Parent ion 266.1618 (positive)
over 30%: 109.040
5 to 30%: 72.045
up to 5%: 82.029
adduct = [M+H]+
formula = C12H19N5O2
smiles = CN(C)C(=O)N1CCN(C(=O)c2cnn(C)c2)CC1
instrument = Bruker timsTOF Pro 2
collision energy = 40 eV
ccs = 156.4
